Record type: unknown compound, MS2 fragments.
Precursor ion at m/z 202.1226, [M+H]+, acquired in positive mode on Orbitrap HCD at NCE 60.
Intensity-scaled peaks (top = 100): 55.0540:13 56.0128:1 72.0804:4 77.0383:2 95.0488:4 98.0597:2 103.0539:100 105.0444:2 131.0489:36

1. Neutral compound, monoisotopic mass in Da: 201.1154
2. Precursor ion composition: C13H16NO+
3. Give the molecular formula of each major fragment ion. 131.0489 C9H7O+, 103.0539 C8H7+, 95.0488 C6H7O+, 72.0804 C4H10N+, 55.0540 C4H7+
4. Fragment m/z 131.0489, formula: C9H7O+
5. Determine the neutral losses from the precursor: C4H9N (pyrrolidine) to 131.0489
6. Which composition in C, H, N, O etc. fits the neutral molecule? C13H15NO
7. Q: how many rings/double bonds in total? 7
8. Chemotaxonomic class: Phenylpropanoids and polyketides > Cinnamic acids and derivatives
9. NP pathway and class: Alkaloids; Lysine alkaloids
10. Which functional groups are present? amide; benzene ring; pyrrolidine
11. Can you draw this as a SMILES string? O=C(C=Cc1ccccc1)N1CCCC1
12. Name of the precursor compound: 1-Cinnamoylpyrrolidine
13. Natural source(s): Piper nigrum, Piper wightii, Piper taiwanense, among others
